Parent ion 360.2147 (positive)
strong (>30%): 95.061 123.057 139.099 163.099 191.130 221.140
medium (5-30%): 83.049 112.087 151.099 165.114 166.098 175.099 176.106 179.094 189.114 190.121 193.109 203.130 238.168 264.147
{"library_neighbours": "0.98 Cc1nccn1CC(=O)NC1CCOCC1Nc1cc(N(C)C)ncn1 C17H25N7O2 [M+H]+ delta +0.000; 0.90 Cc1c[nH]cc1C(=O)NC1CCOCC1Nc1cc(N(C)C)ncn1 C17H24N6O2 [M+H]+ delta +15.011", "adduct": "[M+H]+", "candidate_formulas": "C17H25N7O2 (+1.3 ppm), C19H34ClNOS (+6.8 ppm), C17H27F6N (+7.4 ppm), C10H30N7O5P (+7.9 ppm), C22H25N5 (-9.9 ppm); 36 CHNOPSFCl formulas within 10 ppm", "formula": "C17H25N7O2", "smiles": "Cc1cncn1CC(=O)NC1CCOCC1Nc1cc(N(C)C)ncn1", "instrument": "Bruker timsTOF Pro 2", "collision_energy": "60 eV", "ccs": "188.2"}
